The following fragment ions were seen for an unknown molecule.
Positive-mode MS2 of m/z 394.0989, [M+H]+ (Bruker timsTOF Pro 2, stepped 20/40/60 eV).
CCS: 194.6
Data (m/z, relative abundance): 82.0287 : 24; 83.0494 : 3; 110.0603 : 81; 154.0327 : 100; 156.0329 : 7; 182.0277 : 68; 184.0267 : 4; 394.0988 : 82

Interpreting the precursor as [M+H]+ gives M = 394.0989 - 1.0073, i.e. 393.0916 Da.
167 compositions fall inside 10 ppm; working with C18H20ClN3O3S (+0.6 ppm; RDBE 10).
Product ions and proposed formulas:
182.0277 C8H8NO2S+, loss of C10H13ClN2O
154.0327 C7H8NOS+, loss of C11H13ClN2O2
Observed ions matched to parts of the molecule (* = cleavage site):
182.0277 *C(=O)c1cnc(C2CCCO2)s1
154.0327 *c1cnc(C2CCCO2)s1
Verdict: O=C(Nc1cc(Cl)ccc1N1CCOCC1)c1cnc(C2CCCO2)s1 (formula C18H20ClN3O3S).
